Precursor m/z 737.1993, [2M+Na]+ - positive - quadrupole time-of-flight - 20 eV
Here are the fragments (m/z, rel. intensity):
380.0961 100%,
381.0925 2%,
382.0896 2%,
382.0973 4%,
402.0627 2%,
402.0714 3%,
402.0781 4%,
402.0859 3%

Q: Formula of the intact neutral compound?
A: C16H20FNO5S
Q: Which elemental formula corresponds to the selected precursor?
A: C32H40F2N2NaO10S2+
